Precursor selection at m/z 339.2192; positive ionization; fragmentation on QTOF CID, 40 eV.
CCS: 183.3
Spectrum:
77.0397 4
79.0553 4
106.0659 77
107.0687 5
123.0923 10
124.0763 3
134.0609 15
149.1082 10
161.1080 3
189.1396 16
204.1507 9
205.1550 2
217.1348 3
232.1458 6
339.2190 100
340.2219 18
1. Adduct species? [M+H]+
2. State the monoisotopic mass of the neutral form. 338.2107
3. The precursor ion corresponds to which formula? C20H27N4O+
4. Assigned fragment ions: 189.1396 C12H17N2+; 134.0609 C8H8NO+; 106.0659 C7H8N+
5. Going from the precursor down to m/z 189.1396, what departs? C8H10N2O
6. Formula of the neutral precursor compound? C20H26N4O
7. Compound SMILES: Cc1cnc(C(=O)N2CCC(c3ncc4n3CCCC4)CC2)cc1C
